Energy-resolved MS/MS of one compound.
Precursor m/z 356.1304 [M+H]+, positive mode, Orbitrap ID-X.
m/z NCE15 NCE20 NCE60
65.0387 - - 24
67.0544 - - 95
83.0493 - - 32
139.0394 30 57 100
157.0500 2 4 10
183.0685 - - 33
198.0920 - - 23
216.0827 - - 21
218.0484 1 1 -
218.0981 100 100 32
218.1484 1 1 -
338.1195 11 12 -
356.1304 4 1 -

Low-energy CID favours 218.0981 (C13H13FNO+), whereas high-energy CID favours 139.0394 (C7H7O3+).
{"formula": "C20H18FNO4", "class": "Benzenoids > Benzene and substituted derivatives > Biphenyls and derivatives", "name": "Vidofludimus", "smiles": "COc1cccc(-c2ccc(NC(=O)C3=C(C(=O)O)CCC3)c(F)c2)c1"}
